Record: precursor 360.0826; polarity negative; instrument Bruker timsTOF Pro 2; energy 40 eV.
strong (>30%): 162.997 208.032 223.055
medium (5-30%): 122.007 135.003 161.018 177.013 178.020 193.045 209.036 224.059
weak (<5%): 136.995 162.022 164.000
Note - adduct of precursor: [M-H]-
State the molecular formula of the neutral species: C17H16FN3O3S
Please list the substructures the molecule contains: amide, methoxy, benzene ring, thiophene, pyrimidine, aryl fluoride
Structure, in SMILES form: COCc1nc(OC)c2c(C)c(C(=O)Nc3ccc(F)cc3)sc2n1
